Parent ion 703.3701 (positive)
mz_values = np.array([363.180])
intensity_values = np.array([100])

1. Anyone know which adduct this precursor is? [2M+Na]+
2. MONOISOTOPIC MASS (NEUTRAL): 340.1899
3. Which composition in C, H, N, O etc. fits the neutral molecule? C19H24N4O2
4. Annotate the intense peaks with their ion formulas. 363.180 C19H24N4NaO2+
5. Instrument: Bruker timsTOF Pro 2
6. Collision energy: 20 eV
7. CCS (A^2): 257.7
